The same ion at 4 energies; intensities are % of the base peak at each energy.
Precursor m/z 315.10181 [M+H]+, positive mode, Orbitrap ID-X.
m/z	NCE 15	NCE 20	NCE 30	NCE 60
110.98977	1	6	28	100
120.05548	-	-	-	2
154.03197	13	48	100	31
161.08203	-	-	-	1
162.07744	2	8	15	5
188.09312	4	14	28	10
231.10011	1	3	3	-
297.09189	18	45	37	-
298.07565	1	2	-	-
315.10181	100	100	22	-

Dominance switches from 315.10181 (C14H15N6OS+) to 110.98977 (C5H3OS+) across the collision energy range.
fragments: 297.09189 C14H13N6S+; 188.09312 C9H10N5+; 162.07744 C7H8N5+; 154.03197 C7H8NOS+; 110.98977 C5H3OS+
formula: C14H14N6OS
smiles: O=C(NCCNc1ccc(-n2cccn2)nn1)c1cccs1
